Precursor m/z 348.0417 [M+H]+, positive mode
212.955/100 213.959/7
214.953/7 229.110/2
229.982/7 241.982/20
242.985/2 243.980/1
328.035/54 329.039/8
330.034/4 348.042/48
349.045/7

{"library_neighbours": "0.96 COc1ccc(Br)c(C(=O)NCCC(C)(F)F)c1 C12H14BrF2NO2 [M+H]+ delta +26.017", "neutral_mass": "347.0332", "formula": "C14H16BrF2NO2", "precursor_ion": "C14H17BrF2NO2+", "groups": "amide, methoxy, benzene ring, aryl bromide", "smiles": "C1(CNC(=O)c2cc(OC)ccc2Br)CCCC1(F)F", "instrument": "Bruker timsTOF Pro 2", "collision_energy": "20 eV", "ccs": "165.2"}
